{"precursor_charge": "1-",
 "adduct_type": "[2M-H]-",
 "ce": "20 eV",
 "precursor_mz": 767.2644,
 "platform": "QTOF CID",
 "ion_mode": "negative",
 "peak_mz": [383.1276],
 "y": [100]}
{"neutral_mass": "384.1355", "formula": "C17H24N2O6S", "precursor_ion": "C34H47N4O12S2-"}
